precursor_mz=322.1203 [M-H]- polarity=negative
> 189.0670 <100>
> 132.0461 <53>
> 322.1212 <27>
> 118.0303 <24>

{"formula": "C18H17N3O3", "fragments": "189.0670 C10H9N2O2-, 132.0461 C8H6NO-, 118.0303 C7H4NO-", "groups": "amide; benzene ring; pyridine; furan", "smiles": "CCNC(=O)c1cccc(NC(=O)c2cc3nc(C)ccc3o2)c1", "instrument": "Bruker timsTOF Pro 2", "collision_energy": "stepped 20/40/60 eV", "ccs": "187.5"}
